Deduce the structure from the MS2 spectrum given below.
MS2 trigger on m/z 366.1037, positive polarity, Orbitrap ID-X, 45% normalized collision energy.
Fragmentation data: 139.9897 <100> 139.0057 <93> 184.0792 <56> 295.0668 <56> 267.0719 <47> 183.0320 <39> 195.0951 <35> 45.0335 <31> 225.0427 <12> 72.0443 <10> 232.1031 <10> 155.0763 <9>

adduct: [M+H]+
formula: C17H20ClN3O2S
groups: amide, pyridine, morpholine, thiazole, aryl chloride
smiles: N1(C(=O)c2ccncc2Cl)CCOC(c2nc(C(C)(C)C)cs2)C1
